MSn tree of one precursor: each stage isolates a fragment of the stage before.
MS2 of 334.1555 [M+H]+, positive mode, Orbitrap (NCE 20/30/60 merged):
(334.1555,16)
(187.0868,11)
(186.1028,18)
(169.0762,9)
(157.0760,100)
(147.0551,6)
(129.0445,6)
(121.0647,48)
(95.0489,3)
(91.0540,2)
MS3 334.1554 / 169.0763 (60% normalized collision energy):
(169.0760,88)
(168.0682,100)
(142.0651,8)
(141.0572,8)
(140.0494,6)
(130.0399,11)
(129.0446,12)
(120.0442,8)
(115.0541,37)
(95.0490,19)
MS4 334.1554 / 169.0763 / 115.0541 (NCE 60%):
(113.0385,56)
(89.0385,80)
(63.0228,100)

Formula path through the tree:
C20H20N3O2+, minus C9H11NO2 gives C11H9N2+, minus C2H2N2 gives C9H7+
{"formula": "C20H19N3O2", "smiles": "COc1ccc(CC(=O)N2CC(c3cnc4ccccc4n3)C2)cc1"}
